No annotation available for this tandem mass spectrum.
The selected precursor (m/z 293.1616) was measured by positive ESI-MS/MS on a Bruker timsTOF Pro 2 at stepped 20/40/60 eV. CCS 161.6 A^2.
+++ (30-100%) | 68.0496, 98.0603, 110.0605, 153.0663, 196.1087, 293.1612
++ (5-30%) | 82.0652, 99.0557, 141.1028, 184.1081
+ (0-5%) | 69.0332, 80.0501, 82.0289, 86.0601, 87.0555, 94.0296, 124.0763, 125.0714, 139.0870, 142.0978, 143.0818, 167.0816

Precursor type [M+H]+; M(neutral) = 293.1616 - 1.0073 = 292.1543 Da.
15 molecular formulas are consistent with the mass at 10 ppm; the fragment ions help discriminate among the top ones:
C11H21FN4O4 -1.2 ppm, 71%
C14H20N4O3 +2.7 ppm, 100%
C9H21ClN8O +5.6 ppm, 99%
C8H21N8O2P +6.2 ppm, 100%
Parsimony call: C14H20N4O3 (+2.7 ppm, RDBE 7) beats C8H21N8O2P, which covers the fragments equally but needs more heteroatom kinds.
Fragments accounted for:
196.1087 C9H14N3O2+, loss of C5H7NO
184.1081 C8H14N3O2+, loss of C6H7NO
153.0663 C7H9N2O2+, loss of C7H12N2O
141.1028 C7H13N2O+, loss of C7H8N2O2
110.0605 C6H8NO+, loss of C8H13N3O2
99.0557 C4H7N2O+, loss of C10H14N2O2
98.0603 C5H8NO+, loss of C9H13N3O2
82.0652 C5H8N+, loss of C9H13N3O3
68.0496 C4H6N+, loss of C10H15N3O3
Bond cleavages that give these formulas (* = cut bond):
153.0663 *C(=O)NCc1c(C)noc1C
141.1028 *N(C)Cc1c(C)noc1C
99.0557 *CNC(=O)N(C)C*
ID: Cc1noc(C)c1CNC(=O)N(C)Cc1c(C)noc1C  FORMULA: C14H20N4O3
